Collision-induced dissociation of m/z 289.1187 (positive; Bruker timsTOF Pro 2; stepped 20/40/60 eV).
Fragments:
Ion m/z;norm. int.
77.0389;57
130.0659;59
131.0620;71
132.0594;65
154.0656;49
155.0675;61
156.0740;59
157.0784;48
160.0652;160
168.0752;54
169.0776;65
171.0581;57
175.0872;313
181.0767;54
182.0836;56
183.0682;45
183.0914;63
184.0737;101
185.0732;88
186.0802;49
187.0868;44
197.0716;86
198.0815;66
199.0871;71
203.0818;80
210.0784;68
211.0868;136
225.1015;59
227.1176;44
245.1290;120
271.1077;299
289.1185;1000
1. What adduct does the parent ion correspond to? [M+H]+
2. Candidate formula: C15H16N2O4
3. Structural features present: carboxylic acid, methoxy, benzene ring, pyrazole
4. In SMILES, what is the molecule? COc1ccccc1-n1nccc1C1OCCC1C(=O)O
5. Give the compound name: rac-(2R,3R)-2-[1-(2-methoxyphenyl)-1H-pyrazol-5-yl]oxolane-3-carboxylic acid
